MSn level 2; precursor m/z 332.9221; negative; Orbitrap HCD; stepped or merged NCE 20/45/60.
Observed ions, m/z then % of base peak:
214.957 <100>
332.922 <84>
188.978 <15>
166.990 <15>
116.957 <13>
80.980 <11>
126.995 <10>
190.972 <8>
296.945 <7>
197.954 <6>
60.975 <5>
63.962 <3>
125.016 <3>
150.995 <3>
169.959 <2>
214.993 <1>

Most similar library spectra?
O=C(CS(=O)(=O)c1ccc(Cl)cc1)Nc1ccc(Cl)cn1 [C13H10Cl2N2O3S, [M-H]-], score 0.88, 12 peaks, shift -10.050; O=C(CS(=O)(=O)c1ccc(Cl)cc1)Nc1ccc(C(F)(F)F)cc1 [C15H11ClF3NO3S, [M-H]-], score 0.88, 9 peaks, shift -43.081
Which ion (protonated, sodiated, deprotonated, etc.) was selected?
[M-H]-
What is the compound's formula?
C12H8Cl2O3S2
Major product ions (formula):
214.957 C8H4ClO3S-; 188.978 C7H6ClO2S-; 116.957 C4H2ClS-
Annotation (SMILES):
O=C(CS(=O)(=O)c1ccc(Cl)cc1)c1ccc(Cl)s1
